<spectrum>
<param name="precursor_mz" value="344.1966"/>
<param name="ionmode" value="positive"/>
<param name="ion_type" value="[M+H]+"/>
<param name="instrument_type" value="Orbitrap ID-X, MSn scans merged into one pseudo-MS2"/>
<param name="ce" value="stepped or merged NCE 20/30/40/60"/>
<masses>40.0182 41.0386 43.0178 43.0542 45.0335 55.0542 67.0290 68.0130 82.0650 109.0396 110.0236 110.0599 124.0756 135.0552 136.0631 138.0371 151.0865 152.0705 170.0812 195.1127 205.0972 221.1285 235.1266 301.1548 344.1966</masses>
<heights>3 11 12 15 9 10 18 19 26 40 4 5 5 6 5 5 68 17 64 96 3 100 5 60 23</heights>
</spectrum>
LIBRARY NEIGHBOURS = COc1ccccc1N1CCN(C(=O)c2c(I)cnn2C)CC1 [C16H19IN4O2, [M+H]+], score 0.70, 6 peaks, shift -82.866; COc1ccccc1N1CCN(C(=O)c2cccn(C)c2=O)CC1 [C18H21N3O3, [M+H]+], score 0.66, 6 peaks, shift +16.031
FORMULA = C19H25N3O3
SMILES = c1(C)oc(C(C)C)nc1C(=O)N1CCN(c2ccccc2OC)CC1
NAME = 1-(2-METHOXYPHENYL)-4-[5-METHYL-2-(PROPAN-2-YL)-1,3-OXAZOLE-4-CARBONYL]PIPERAZINE
